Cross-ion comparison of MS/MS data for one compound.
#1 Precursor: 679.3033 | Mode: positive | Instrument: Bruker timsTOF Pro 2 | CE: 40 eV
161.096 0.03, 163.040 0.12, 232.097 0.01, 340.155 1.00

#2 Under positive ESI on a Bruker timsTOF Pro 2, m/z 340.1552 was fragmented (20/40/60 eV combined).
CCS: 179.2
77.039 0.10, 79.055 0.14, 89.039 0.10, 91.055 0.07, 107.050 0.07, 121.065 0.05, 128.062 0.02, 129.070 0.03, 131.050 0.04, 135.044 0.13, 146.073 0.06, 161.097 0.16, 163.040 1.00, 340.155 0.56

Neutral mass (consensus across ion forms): 339.1480 from 679.3033 as [2M+H]+, 339.1479 from 340.1552 as [M+H]+
Determine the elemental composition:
C20H21NO4
Annotate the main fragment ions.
from the [M+H]+ precursor, 163.040 C9H7O3+, 161.097 C11H13O+, 135.044 C8H7O2+, 79.055 C6H7+, 77.039 C6H5+
Write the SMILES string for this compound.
c1c(CC(=O)O)cccc1C(=O)N1CCCC1c1cccc(OC)c1
